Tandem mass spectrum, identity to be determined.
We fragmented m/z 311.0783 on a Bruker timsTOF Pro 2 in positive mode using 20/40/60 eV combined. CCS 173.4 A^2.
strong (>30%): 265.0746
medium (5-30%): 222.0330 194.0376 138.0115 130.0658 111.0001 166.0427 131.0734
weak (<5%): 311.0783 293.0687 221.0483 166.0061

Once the [M+H]+ adduct is accounted for, M = 311.0783 - 1.0073 = 310.0710 Da.
64 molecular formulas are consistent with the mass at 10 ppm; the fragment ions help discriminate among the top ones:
C8H16ClN6O3P +0.1 ppm, 99%
C13H15N2O5P -2.7 ppm, 100%
C14H15ClN2O4 -3.3 ppm, 100%
C7H14F4N4O3S -4.0 ppm, 100%
C14H15ClN2O4 and C13H15N2O5P tie on the fragments. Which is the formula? C14H15ClN2O4 (-3.3 ppm, RDBE 8).
Annotated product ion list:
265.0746 C13H14ClN2O2+, loss of formic acid (or H2O + CO) (CH2O2)
222.0330 C11H9ClNO2+, loss of C3H7NO2
194.0376 C10H9ClNO+, loss of C4H7NO3
166.0427 C9H9ClN+, loss of C5H7NO4
138.0115 C7H5ClN+, loss of C7H11NO4
131.0734 C9H9N+, loss of C5H7ClNO4
130.0658 C9H8N+, loss of C5H8ClNO4
111.0001 C6H4Cl+, loss of C8H12N2O4
Cleaved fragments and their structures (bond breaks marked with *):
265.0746 *C(C)NC(=O)C1CCN(c2cccc(Cl)c2)C1=O
222.0330 *C(=O)C1CCN(c2cccc(Cl)c2)C1=O
194.0376 *C1CCN(c2cccc(Cl)c2)C1=O
138.0115 *CN(*)c1cccc(Cl)c1
Structure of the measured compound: (2S)-2-{[1-(3-chlorophenyl)-2-oxopyrrolidin-3-yl]formamido}propanoic acid, C14H15ClN2O4, CC(NC(=O)C1CCN(c2cccc(Cl)c2)C1=O)C(=O)O.
